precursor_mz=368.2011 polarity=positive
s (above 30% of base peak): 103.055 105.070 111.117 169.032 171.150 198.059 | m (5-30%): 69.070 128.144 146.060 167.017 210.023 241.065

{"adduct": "[M+H]+", "neutral_mass": "367.1930", "formula": "C18H29N3O3S", "fragments": "198.059 C9H12NO2S+, 171.150 C9H19N2O+, 169.032 C8H9O2S+, 105.070 C8H9+, 103.055 C8H7+", "smiles": "CNS(=O)(=O)c1cccc(C(C)NC(=O)NC2CCC(C)(C)CC2)c1", "instrument": "Bruker timsTOF Pro 2", "collision_energy": "40 eV", "ccs": "189.8"}
